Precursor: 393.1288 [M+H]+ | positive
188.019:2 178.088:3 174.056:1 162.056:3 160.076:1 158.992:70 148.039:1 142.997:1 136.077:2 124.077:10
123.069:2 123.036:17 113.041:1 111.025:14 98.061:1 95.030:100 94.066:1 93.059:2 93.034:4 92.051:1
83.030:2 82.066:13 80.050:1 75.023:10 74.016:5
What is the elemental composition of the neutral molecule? C19H21FN2O4S
Determine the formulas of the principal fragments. 158.992 C6H4FO2S+, 95.030 C6H4F+, 82.066 C5H8N+, 75.023 C6H3+
Which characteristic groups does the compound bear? amide, methoxy, sulfonamide, benzene ring, piperidine, aryl fluoride
Connectivity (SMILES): COc1cccc(NC(=O)C2CCN(S(=O)(=O)c3ccccc3F)CC2)c1
Instrument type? Bruker timsTOF Pro 2
Energy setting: 60 eV
CCS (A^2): 187.7
